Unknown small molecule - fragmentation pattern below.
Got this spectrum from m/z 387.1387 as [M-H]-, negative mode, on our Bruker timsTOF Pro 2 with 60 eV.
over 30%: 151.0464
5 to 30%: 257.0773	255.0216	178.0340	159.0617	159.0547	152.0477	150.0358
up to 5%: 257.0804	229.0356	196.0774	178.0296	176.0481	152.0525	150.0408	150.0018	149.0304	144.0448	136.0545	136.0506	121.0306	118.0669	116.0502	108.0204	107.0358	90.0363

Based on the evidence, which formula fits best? C20H24N2O4S. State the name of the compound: 2-(3,4-diethoxybenzamido)-4,5,6,7-tetrahydro-1-benzothiophene-3-carboxamide. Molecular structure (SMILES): CCOc1ccc(C(=O)Nc2sc3c(c2C(N)=O)CCCC3)cc1OCC.
